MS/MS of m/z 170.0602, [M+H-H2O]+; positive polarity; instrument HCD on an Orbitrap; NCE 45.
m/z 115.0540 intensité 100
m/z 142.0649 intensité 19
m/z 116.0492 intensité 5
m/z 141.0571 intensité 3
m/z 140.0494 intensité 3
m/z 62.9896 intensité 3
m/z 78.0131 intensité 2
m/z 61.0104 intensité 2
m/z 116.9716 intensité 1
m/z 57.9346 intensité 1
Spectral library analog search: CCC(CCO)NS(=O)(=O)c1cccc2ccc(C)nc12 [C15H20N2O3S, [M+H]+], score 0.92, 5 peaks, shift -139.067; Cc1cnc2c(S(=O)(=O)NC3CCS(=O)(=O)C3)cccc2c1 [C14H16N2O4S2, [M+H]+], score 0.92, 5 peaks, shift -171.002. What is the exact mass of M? 187.0633. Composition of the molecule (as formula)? C11H9NO2. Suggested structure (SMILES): Cc1ccc2cccc(C(=O)O)c2n1.
